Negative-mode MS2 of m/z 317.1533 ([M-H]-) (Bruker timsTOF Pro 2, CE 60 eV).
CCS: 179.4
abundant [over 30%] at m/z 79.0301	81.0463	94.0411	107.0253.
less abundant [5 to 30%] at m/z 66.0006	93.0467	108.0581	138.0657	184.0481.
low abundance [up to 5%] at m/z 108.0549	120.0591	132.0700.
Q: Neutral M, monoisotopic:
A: 318.1604
Q: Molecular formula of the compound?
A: C15H19FN6O
Q: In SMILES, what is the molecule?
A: c1(N2CC(F)CC2CN(C)C(=O)Cc2ccn[nH]2)cccnn1
